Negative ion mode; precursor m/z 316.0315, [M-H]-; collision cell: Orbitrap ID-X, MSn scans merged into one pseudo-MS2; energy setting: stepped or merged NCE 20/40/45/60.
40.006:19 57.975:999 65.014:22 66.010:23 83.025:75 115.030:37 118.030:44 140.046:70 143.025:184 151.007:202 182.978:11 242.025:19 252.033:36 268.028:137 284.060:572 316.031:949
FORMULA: C15H12ClN3OS
NAME: 4-(4-chlorophenyl)-5-(2-methoxyphenyl)-4H-1,2,4-triazole-3-thiol
SMILES: COc1ccccc1-c1n[nH]c(=S)n1-c1ccc(Cl)cc1
